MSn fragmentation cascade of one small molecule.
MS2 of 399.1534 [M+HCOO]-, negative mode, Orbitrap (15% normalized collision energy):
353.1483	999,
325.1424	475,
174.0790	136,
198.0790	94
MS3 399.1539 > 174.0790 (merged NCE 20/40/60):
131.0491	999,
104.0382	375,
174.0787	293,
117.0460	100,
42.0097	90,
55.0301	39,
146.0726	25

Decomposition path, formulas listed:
C17H19N8O4- -(C9H11N3O4)-> C8H8N5-
1. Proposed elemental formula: C16H18N8O2
2. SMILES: Cn1nnnc1-c1cccc(NC(=O)c2cn(CC3(C)COC3)nn2)c1
